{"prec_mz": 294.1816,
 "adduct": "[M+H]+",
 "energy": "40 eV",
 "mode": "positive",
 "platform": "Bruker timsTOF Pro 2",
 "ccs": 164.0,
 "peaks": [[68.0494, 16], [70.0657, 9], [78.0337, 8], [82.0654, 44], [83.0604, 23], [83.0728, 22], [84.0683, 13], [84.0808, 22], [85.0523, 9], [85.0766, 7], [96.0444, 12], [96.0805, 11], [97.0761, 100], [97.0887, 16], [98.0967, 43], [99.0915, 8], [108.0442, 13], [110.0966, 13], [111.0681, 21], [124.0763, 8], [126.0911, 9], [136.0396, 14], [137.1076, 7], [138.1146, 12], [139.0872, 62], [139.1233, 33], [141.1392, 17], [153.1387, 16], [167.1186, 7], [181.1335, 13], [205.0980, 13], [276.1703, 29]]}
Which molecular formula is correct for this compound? C15H23N3O3. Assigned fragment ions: 139.1233 C8H15N2+, 139.0872 C7H11N2O+, 98.0967 C6H12N+, 97.0761 C5H9N2+, 82.0654 C5H8N+. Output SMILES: CC(C)(O)CN1CCN(C(=O)COc2cccnc2)CC1. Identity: 1-[4-(2-hydroxy-2-methylpropyl)piperazin-1-yl]-2-(pyridin-3-yloxy)ethan-1-one.
